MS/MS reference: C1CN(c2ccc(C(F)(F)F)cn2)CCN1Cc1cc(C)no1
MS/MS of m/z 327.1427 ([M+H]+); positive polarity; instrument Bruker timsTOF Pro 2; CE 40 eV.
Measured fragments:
strong (>30%): 189.0644 [C8H8F3N2+] 215.0797 [C10H10F3N2+]
medium (5-30%): 96.0448 [C5H6NO+] 146.0218 [C6H3F3N+] 163.0486 [C6H6F3N2+] 244.1062 [C11H13F3N3+]
weak (<5%): 82.0655 [C5H8N+] 139.0871 [C7H11N2O+] 162.0535 187.0486 [C8H6F3N2+] 213.0647 [C10H8F3N2+] 229.0831
